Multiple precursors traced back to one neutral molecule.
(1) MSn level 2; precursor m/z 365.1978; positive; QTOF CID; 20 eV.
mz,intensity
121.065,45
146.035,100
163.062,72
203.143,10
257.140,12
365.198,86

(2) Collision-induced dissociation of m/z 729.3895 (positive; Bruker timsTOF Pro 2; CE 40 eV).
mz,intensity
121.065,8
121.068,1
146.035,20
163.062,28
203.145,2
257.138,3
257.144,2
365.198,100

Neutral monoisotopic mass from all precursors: 364.1905 from 365.1978 as [M+H]+; 364.1911 from 729.3895 as [2M+H]+.
Q: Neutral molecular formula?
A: C21H24N4O2
Q: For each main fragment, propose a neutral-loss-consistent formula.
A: from the [M+H]+ precursor, 257.140 C14H17N4O+, 203.143 C14H19O+, 163.062 C7H7N4O+, 146.035 C7H4N3O+, 121.065 C8H9O+
Q: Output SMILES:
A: n1cc(C(=O)NCC2(c3ccc(OC)cc3)CCCCC2)c2ncccn12
